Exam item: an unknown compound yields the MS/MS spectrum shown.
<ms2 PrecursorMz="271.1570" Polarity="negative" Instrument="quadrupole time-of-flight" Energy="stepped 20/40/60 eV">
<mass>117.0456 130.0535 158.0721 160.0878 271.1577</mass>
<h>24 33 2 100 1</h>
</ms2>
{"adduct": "[M-H]-", "formula": "C15H20N4O", "smiles": "C1(NC(=O)N(C)Cc2nc3ccccc3[nH]2)CCCC1"}
